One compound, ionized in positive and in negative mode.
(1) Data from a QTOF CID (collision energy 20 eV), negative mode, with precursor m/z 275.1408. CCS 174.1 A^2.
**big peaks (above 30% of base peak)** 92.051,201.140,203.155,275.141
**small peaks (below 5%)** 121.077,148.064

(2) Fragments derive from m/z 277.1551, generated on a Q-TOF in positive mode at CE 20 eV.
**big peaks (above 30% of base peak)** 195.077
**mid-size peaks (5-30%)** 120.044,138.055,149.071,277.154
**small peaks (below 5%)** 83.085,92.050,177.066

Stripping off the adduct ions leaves 276.1481 from 275.1408 as [M-H]-; 276.1478 from 277.1551 as [M+H]+.
1. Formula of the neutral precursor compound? C15H20N2O3
2. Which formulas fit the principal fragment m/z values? from the [M-H]- precursor, 203.155 C13H19N2-; 201.140 C13H17N2-; 121.077 C7H9N2-; 92.051 C6H6N-
3. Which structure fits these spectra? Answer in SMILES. Cc1cccc(C(=O)N(CC(=O)O)C2CCCCC2)n1
4. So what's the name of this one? 2-[N-cyclohexyl-1-(6-methylpyridin-2-yl)formamido]acetic acid
